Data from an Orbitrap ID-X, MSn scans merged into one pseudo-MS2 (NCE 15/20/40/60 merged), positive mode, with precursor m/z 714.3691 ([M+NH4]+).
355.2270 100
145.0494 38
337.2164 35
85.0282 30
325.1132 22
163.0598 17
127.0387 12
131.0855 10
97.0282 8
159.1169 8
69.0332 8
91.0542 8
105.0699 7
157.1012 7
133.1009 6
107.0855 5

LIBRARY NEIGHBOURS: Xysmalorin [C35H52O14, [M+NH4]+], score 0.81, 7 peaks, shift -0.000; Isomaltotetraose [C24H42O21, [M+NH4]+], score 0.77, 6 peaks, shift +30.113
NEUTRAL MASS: 696.3357
FORMULA: C35H52O14
RDBE: 10
SMILES: C1(OC2CCC3(C)C(=CCC4C3CCC3(C)C(=C5COC(=O)C5)CCC43O)C2)OC(CO)C(O)C(OC2OC(CO)C(O)C(O)C2O)C1O
